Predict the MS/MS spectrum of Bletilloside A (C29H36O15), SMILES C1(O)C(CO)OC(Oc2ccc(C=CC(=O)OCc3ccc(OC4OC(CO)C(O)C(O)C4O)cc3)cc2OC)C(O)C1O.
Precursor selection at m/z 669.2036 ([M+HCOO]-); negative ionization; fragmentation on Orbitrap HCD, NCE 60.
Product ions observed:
major (> 30 %):
134.037; 193.050
moderate (5–30 %):
149.060
minor (≤ 5 %):
117.034; 133.029; 178.026
